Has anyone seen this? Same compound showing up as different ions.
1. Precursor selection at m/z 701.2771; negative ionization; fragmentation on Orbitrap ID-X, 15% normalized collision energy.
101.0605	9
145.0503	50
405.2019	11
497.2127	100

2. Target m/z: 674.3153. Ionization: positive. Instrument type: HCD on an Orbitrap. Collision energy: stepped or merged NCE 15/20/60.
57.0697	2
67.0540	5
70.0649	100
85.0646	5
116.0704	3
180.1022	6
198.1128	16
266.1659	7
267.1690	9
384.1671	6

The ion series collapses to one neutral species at 656.2789 from 701.2771 as [M+HCOO]-, 656.2815 from 674.3153 as [M+NH4]+.
Q: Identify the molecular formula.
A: C30H44N2O14
Q: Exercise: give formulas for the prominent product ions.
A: from the [M+NH4]+ precursor, 384.1671 C18H26NO8+; 198.1128 C10H16NO3+; 180.1022 C10H14NO2+; 85.0646 C5H9O+; 70.0649 C4H8N+
Q: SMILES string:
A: O=C(OCOC(=O)C1CCCN1C(=O)CCCCC(=O)N1CCCC1C(=O)OCOC(=O)OC1CCOCC1)OC1CCOCC1
Q: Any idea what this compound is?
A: amyloid P-IN-1
